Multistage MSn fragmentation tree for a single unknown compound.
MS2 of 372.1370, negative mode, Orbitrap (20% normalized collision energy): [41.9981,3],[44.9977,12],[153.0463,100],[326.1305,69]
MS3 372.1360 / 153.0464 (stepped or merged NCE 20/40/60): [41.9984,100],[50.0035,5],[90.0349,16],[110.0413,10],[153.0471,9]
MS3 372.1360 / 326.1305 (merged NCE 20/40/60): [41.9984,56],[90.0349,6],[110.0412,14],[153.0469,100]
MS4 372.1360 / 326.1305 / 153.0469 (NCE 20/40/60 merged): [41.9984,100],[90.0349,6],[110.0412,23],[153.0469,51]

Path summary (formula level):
C19H19FN3O4-, minus C12H13NO3 gives C7H6FN2O-
C19H19FN3O4-, minus CH2O2 gives C18H17FN3O2-, minus C11H11NO gives C7H6FN2O-
Which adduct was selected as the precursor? [M+HCOO]-
From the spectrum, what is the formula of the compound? C18H18FN3O2
Translate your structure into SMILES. NC(=O)c1cc(NC(=O)NC2(Cc3ccccc3)CC2)ccc1F
